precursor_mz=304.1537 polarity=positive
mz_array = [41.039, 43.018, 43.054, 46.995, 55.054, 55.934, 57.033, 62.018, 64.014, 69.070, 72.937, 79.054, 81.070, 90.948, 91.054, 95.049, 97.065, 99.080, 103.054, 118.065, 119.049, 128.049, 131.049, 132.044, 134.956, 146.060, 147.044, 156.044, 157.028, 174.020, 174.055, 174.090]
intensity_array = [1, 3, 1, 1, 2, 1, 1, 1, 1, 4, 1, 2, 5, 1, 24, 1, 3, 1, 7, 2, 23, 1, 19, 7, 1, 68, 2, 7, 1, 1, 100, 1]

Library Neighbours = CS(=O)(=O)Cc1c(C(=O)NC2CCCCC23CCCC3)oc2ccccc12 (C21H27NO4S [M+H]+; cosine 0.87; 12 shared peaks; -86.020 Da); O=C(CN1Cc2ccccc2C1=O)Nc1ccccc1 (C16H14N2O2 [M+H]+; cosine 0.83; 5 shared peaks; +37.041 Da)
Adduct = [M+H]+
Candidate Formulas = C12H22ClN5O2 (+0.7 ppm), C11H22N5O3P (+1.3 ppm), C17H21NO4 (-2.1 ppm), C18H22FNS (+2.4 ppm), C8H20F3N7S (+3.7 ppm); 12 CHNOPSFCl formulas within 5 ppm
Formula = C17H21NO4
Fragments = 174.055 C10H8NO2+, 156.044 C10H6NO+, 146.060 C9H8NO+, 132.044 C8H6NO+, 131.049 C9H7O+, 119.049 C8H7O+, 103.054 C8H7+, 91.054 C7H7+
Name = 3-(methoxymethyl)-N-(4-methyloxan-4-yl)-1-benzofuran-2-carboxamide
Smiles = COCc1c(C(=O)NC2(C)CCOCC2)oc2ccccc12
Instrument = Orbitrap ID-X
Collision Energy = NCE 60%
